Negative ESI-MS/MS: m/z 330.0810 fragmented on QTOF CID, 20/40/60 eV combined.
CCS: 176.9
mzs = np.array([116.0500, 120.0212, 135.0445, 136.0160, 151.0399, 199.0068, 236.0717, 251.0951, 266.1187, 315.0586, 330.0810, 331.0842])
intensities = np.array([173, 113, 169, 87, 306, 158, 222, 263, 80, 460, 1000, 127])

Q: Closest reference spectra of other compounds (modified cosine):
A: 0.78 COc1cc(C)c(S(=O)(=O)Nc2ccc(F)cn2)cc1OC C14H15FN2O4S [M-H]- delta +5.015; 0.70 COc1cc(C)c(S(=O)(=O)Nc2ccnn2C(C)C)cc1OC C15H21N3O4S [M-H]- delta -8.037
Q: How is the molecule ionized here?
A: [M-H]-
Q: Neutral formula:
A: C17H17NO4S
Q: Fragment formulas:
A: 315.0586 C16H13NO4S-, 199.0068 C8H7O4S-, 135.0445 C8H7O2-, 116.0500 C8H6N-
Q: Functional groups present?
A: sulfone, methoxy, nitrile, benzene ring
Q: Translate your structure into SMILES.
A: COc1cc(C)c(S(=O)(=O)Cc2ccc(C#N)cc2)cc1OC
